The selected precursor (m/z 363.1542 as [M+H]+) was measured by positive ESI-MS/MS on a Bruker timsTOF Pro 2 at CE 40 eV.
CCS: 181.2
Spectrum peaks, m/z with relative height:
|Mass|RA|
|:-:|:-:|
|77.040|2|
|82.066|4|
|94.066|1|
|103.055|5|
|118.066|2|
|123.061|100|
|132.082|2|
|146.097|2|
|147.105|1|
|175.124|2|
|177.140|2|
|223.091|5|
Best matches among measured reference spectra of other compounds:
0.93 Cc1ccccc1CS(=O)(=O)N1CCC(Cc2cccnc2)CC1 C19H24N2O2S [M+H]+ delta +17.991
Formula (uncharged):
C19H23FN2O2S
Assign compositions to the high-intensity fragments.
123.061 C8H8F+, 82.066 C5H8N+
Give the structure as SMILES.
O=S(=O)(Cc1ccc(C)cc1F)N1CCC(Cc2cccnc2)CC1
